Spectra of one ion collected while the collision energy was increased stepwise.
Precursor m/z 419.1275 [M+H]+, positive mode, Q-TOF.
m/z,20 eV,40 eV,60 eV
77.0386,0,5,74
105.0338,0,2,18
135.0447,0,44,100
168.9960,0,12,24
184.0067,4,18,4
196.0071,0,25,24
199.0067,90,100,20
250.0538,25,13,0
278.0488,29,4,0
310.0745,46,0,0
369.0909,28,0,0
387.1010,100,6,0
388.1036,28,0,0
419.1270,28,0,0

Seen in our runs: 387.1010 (C19H19N2O5S+) tops the low-energy scan, 135.0447 (C8H7O2+) tops the high-energy scan.
What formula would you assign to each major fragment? 387.1010 C19H19N2O5S+; 369.0909 C19H17N2O4S+; 310.0745 C14H16NO5S+; 278.0488 C13H12NO4S+; 250.0538 C12H12NO3S+; 199.0067 C8H7O4S+; 196.0071 C8H6NO3S+; 184.0067 C7H6NO3S+
Neutral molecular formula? C20H22N2O6S
Propose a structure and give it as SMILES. COC(=O)c1ccccc1S(=O)(=O)N1CCC(C(=O)Nc2cccc(O)c2)CC1
